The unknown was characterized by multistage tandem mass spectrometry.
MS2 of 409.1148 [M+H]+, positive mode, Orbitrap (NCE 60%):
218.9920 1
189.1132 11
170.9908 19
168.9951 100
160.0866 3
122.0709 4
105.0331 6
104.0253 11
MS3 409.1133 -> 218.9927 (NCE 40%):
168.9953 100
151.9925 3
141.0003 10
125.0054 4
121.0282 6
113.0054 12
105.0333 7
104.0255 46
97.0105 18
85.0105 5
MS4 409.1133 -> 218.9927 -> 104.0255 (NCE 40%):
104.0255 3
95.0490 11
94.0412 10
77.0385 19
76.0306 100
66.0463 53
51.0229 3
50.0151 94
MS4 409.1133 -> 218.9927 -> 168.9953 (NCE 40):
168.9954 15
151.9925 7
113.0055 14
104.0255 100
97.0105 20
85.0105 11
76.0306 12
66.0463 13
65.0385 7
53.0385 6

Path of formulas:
C18H19F2N4O3S+ -(C10H14N4)-> C8H5F2O3S+ -(CHF2O2S)-> C7H4O+
C18H19F2N4O3S+ -(C10H14N4)-> C8H5F2O3S+ -(CF2)-> C7H5O3S+
- Predicted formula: C18H18F2N4O3S
- Enter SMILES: FC(F)S(=O)(=O)c1ccccc1C(=O)N1CC2CN(c3cnccn3)CC2C1
